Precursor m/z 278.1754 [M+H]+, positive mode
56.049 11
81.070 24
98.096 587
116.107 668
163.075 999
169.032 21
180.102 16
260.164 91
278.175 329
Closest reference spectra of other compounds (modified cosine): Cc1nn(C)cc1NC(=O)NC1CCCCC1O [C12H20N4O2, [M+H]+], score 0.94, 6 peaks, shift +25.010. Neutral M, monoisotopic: 277.1678. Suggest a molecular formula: C16H23NO3. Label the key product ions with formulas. 260.164 C16H22NO2+; 163.075 C10H11O2+; 116.107 C6H14NO+; 98.096 C6H12N+. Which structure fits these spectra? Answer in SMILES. C1CCCC(NC(=O)c2ccc(C(C)C)cc2O)C1O. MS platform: Orbitrap ID-X. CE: 20% (normalized).
